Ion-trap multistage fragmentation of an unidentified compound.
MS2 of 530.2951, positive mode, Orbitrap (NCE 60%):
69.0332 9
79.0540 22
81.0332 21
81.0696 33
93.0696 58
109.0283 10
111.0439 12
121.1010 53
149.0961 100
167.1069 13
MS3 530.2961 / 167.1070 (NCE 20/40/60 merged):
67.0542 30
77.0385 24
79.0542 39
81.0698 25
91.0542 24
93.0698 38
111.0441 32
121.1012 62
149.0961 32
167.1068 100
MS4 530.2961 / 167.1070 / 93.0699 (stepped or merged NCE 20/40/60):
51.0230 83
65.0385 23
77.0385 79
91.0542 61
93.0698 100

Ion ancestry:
C26H44NO10+, minus C16H29NO8 gives C10H15O2+, minus C3H6O2 gives C7H9+
What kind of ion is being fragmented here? [M+NH4]+. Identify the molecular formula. C26H40O10. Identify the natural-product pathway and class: Terpenoids > Sesquiterpenoids > Germacrane sesquiterpenoids. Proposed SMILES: CC(C)(O)C1CC=C(C(=O)OCC2OC(OC(=O)C3=CCC(C(C)(C)O)CC3)C(O)C(O)C2O)CC1. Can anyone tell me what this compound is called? Cuniloside B. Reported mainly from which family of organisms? Myrtaceae.
